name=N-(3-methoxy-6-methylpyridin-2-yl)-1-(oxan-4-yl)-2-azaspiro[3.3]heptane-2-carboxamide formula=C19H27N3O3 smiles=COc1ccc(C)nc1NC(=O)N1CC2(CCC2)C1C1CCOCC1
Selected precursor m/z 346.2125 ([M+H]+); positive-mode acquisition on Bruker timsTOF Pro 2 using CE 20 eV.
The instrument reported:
<peaks>
346.2134|100
194.0930|76
165.0665|69
139.0871|50
182.0931|45
182.1547|21
121.1017|4
</peaks>
